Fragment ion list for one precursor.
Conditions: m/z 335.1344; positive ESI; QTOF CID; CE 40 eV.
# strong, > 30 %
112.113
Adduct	[M+H]+
Neutral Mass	334.1264
Fragments	112.113 C7H14N+
Formula	C16H19FN4OS
Name	5-[(azepan-1-yl)methyl]-N-(4-fluorophenyl)-1,3,4-thiadiazole-2-carboxamide
Smiles	O=C(Nc1ccc(F)cc1)c1nnc(CN2CCCCCC2)s1
